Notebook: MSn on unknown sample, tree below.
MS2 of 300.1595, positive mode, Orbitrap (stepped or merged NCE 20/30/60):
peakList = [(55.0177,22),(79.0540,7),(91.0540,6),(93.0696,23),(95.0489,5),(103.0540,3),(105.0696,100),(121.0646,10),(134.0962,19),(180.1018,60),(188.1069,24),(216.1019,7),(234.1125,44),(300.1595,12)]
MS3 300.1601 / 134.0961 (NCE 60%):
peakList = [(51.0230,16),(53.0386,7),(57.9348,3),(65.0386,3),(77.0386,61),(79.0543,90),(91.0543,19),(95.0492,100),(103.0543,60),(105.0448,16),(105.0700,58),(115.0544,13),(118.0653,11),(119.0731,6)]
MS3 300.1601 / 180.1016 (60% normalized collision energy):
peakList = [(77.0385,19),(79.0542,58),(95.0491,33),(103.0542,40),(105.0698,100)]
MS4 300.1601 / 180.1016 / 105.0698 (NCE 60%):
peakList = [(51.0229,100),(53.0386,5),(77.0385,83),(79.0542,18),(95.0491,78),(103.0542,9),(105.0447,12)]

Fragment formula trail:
C18H22NO3+, minus C9H10O3 gives C9H12N+
C18H22NO3+, minus C8H8O gives C10H14NO2+, minus C2H5NO2 gives C8H9+
ADDUCT: [M+H]+
FORMULA: C18H21NO3
NAME: 2-(1-{bicyclo[2.2.1]hept-5-en-2-yl}-N-(2-phenylethyl)formamido)acetic acid
SMILES: O=C(O)CN(CCc1ccccc1)C(=O)C1CC2C=CC1C2
